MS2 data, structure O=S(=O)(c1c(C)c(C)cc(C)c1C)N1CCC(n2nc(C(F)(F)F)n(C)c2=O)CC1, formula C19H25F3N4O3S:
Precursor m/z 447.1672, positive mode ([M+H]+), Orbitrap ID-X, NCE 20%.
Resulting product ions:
m/z 82.065 (I 36) C5H8N+
m/z 112.021 (I 4)
m/z 133.101 (I 59) C10H13+
m/z 151.112 (I 88)
m/z 161.107 (I 35)
m/z 197.063 (I 3) C10H13O2S+
m/z 249.096 (I 3) C9H12F3N4O+
m/z 313.058 (I 37) C9H12F3N4O3S+
m/z 447.167 (I 100) C19H26F3N4O3S+
